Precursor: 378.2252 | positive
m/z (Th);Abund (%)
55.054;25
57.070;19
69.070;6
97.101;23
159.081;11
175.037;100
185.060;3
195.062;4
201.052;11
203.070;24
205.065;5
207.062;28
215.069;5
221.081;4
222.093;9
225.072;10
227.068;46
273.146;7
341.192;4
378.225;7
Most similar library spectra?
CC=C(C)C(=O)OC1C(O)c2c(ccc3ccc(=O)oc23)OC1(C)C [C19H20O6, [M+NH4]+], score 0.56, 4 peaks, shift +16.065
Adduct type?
[M+H]+
What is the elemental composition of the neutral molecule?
C19H30F3NO3
Substructures:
alcohol; primary amine; benzene ring; trifluoromethyl
SMILES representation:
CCCCCCCOc1ccc(CCC(N)(CO)CO)cc1C(F)(F)F
Can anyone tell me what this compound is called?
Amiselimod
Which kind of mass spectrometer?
Orbitrap ID-X
CE:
30% (normalized)
